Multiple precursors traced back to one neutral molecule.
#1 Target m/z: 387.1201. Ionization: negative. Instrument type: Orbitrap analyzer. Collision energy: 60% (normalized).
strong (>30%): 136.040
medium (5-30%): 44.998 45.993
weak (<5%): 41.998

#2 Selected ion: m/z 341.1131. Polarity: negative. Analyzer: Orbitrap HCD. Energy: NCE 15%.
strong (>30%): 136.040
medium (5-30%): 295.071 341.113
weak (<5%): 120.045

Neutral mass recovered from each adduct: 342.1219 from 387.1201 as [M+HCOO]-; 342.1204 from 341.1131 as [M-H]-.
1. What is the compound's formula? C18H18N2O5
2. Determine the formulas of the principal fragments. from the [M+HCOO]- precursor, 136.040 C7H6NO2-, 45.993 NO2-, 44.998 CHO2-, 41.998 CNO-
3. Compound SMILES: CCOC(=O)C(Cc1ccc([N+](=O)[O-])cc1)NC(=O)c1ccccc1
